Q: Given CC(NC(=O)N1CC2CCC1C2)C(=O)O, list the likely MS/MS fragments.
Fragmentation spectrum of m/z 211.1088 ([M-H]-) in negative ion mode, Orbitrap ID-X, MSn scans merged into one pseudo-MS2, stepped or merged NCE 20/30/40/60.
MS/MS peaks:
| m/z | rel. int. |
|---|---|
| 114.0192 | 100 |
| 41.9983 | 79 |
| 71.0136 | 13 |
| 211.1083 | 12 |
| 40.0190 | 7 |
